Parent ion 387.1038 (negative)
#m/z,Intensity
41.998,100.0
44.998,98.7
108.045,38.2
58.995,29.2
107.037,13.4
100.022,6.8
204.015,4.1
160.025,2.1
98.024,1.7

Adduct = [M+HCOO]-
Formula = C15H22N2O3S2
Groups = alcohol; urea; thioether; benzene ring
Smiles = CCOc1ccccc1NC(=O)NCC1(O)CSCCSC1
Instrument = Orbitrap ID-X
Collision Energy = NCE 60
